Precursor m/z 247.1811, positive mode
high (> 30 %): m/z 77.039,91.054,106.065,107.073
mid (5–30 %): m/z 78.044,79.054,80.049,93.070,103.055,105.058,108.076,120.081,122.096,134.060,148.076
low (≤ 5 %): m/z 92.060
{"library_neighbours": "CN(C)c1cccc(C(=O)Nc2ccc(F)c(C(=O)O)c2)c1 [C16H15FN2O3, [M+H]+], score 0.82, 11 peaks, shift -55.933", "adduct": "[M+H]+", "formula": "C15H22N2O", "smiles": "CNc1ccc(C(=O)NC2CCCCC2)cc1C", "instrument": "Bruker timsTOF Pro 2", "collision_energy": "60 eV", "ccs": "164.5"}
